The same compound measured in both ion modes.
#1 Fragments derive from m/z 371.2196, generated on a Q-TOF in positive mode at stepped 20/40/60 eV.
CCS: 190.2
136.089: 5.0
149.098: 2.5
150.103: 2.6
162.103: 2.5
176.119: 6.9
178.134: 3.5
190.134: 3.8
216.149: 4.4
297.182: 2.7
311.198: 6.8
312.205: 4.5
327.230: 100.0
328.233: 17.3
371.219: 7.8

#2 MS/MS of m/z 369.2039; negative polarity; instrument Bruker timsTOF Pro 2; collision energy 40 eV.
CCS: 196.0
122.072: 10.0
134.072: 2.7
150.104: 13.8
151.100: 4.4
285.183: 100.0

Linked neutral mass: 370.2123 from 371.2196 as [M+H]+, 370.2112 from 369.2039 as [M-H]-
formula	C19H26N6O2
fragments	from the [M-H]- precursor, 285.183 C15H21N6-; 151.100 C7H11N4-; 150.104 C8H12N3-; 122.072 C6H8N3-
smiles	CC(C)(C)c1cc(N2CCC(c3nncn3C3CC3)CC2)nc(C(=O)O)n1
name	4-tert-butyl-6-[4-(4-cyclopropyl-4H-1,2,4-triazol-3-yl)piperidin-1-yl]pyrimidine-2-carboxylic acid
